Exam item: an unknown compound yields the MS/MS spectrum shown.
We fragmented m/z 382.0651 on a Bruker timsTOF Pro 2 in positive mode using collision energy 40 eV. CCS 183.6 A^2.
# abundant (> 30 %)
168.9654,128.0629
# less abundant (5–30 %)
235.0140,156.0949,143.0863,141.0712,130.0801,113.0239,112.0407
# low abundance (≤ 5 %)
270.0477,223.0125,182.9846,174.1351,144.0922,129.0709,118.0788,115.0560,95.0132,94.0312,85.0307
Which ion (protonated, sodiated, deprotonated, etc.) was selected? [M+H]+
What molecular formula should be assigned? C17H20BrNO4
Best-matching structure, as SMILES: O=C(O)C1CC1C(=O)NCC1(c2ccc(Br)cc2)CCOCC1
